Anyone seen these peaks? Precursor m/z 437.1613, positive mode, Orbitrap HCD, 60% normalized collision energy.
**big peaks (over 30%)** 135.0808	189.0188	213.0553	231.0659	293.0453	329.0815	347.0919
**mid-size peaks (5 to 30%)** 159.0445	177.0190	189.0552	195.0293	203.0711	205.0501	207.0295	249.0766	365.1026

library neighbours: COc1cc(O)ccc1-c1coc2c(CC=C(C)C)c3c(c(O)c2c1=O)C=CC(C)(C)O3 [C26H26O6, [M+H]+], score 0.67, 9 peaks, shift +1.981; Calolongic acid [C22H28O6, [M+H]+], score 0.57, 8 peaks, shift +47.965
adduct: [M+H]+
candidate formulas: C11H30ClN8O4PS (+0.8 ppm), C21H29ClF3O2P (-1.3 ppm), C14H24N6O10 (-3.1 ppm), C25H24O7 (+4.2 ppm), C13H25ClN10O3S (+4.6 ppm); 112 CHNOPSFCl formulas within 5 ppm
formula: C25H24O7
precursor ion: C25H25O7+
fragments: 347.0919 C21H15O5+; 329.0815 C21H13O4+; 293.0453 C17H9O5+; 231.0659 C13H11O4+; 213.0553 C13H9O3+
np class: Shikimates and Phenylpropanoids; Isoflavonoids
smiles: CC(C)=CCc1c2c(c(O)c3c1OC1Oc4cc(O)ccc4C1(O)C3=O)C=CC(C)(C)O2
name: Erysenegalensein J
reported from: Erythrina senegalensis
